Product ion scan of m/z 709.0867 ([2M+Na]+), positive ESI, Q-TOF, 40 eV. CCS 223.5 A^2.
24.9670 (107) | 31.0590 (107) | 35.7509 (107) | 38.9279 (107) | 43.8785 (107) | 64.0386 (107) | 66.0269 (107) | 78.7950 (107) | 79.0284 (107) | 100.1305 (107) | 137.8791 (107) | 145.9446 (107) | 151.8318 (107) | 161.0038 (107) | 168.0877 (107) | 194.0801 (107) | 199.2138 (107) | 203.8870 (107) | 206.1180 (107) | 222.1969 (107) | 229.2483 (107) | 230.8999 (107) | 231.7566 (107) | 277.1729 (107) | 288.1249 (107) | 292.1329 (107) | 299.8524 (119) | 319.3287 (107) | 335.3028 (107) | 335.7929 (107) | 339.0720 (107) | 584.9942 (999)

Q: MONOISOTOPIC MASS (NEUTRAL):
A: 343.0490
Q: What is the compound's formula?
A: C14H15Cl2N3O3
Q: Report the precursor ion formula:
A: C28H30Cl4N6NaO6+
Q: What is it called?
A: 4,5-dichloro-2-methoxy-N-[1-(2-methoxyethyl)-1H-pyrazol-3-yl]benzamide
Q: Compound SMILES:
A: COCCn1ccc(NC(=O)c2cc(Cl)c(Cl)cc2OC)n1
